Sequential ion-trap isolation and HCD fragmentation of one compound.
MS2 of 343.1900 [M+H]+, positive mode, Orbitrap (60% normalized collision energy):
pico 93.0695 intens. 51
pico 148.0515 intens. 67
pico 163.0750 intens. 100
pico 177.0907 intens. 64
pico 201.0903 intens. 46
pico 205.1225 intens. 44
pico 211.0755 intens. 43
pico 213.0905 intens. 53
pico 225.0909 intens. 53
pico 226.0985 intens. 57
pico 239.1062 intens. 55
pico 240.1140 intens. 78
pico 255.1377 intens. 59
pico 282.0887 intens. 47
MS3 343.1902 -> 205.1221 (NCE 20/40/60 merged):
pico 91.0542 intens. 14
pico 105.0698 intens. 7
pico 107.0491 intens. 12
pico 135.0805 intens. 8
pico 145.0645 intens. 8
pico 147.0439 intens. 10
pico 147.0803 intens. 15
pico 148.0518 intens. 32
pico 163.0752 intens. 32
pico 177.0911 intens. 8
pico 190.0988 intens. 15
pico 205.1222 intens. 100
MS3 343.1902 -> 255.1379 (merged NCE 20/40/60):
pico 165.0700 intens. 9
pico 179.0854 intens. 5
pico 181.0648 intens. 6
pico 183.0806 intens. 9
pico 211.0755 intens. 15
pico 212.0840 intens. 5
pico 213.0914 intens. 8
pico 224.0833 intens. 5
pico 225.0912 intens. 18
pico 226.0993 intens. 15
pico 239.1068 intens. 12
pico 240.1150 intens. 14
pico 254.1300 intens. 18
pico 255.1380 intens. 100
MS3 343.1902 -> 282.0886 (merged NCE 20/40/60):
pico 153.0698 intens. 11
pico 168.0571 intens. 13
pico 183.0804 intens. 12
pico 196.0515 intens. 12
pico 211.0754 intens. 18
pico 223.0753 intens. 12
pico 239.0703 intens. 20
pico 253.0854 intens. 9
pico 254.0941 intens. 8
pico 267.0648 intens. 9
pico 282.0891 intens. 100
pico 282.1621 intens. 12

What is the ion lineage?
C21H27O4+ -(C8H10O2)-> C13H17O2+
C21H27O4+ -(C4H8O2)-> C17H19O2+
C21H27O4+ -(C4H13)-> C17H14O4+
From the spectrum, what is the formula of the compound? C21H26O4
What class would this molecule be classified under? Steroids and steroid derivatives
Connectivity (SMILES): C12=C(CCC3(C)c4c(O)cc(C(C)C)c(OC)c4CCC13)C(=O)OC2
What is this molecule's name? Neotriptophenolide
Family-level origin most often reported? Celastraceae
